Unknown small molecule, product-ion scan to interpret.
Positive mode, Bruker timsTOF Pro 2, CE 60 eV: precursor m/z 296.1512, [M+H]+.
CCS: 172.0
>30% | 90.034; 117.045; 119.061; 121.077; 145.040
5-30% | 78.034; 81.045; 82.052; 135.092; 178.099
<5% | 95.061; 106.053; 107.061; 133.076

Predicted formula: C16H17N5O. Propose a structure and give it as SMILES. O=C(NCC1CCc2nccn2C1)c1cnc2ccccn12. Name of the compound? N-({5H,6H,7H,8H-imidazo[1,2-a]pyridin-6-yl}methyl)imidazo[1,2-a]pyridine-3-carboxamide.
